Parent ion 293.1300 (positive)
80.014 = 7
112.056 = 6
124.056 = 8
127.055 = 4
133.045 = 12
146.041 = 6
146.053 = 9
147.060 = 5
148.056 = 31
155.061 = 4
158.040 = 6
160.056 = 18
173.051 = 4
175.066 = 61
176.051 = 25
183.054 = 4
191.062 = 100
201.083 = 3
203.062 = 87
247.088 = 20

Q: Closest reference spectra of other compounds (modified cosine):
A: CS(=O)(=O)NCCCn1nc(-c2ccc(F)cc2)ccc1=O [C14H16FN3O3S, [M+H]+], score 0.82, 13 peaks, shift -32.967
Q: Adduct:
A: [M+H]+
Q: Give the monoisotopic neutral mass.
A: 292.1223
Q: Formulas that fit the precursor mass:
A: C15H17FN2O3 (+1.4 ppm), C13H19F3N2S (+2.1 ppm), C11H16N8S (+2.9 ppm); 30 CHNOPSFCl formulas within 10 ppm
Q: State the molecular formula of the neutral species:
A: C15H17FN2O3
Q: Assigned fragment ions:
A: 203.062 C11H8FN2O+, 191.062 C10H8FN2O+, 175.066 C10H8FN2+
Q: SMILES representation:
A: CCOCC(O)Cn1nc(-c2ccccc2F)ccc1=O
Q: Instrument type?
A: Bruker timsTOF Pro 2
Q: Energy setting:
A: 40 eV
Q: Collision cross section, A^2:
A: 165.1
